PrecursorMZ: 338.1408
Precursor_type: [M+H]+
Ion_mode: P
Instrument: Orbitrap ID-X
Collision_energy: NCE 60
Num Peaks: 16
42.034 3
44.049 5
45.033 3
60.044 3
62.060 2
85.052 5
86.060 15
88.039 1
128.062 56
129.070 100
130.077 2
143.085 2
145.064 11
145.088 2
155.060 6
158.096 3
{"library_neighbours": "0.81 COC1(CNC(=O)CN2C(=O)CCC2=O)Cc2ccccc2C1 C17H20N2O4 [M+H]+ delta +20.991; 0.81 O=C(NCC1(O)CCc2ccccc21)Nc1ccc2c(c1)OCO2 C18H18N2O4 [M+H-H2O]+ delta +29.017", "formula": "C17H23NO4S", "rdbe": "7", "smiles": "S(=O)(=O)(CC(=O)N1CCOC2(CCc3ccccc32)C1)C(C)C"}
